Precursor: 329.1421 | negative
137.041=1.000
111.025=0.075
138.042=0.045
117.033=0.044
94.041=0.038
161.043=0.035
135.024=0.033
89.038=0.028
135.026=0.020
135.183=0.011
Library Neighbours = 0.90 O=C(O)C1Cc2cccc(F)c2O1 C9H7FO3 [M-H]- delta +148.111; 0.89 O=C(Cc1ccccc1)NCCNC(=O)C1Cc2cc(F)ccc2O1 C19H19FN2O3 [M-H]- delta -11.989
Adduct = [M-H]-
Neutral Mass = 330.1492
Candidate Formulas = C17H19FN4O2 (+0.5 ppm), C9H23FN6O4S (+2.5 ppm), C16H23FO6 (+4.6 ppm); 48 CHNOPSFCl formulas within 10 ppm
Formula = C17H19FN4O2
Smiles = Cn1c(CNC(=O)C2Cc3cccc(F)c3O2)nnc1C1CCC1
Instrument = Bruker timsTOF Pro 2
Collision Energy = 60 eV
Ccs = 183.9
